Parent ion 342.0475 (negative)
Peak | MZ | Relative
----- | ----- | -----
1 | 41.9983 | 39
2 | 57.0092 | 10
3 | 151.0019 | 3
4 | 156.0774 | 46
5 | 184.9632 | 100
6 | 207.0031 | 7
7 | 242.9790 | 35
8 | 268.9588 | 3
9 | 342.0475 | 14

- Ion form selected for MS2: [M-H]-
- Give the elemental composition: C14H15ClFN3O2S
- SMILES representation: CCCCNC(=O)NNC(=O)c1sc2cc(F)ccc2c1Cl
- MS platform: Orbitrap ID-X, MSn scans merged into one pseudo-MS2
- Collision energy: NCE 20/30/40/60 merged
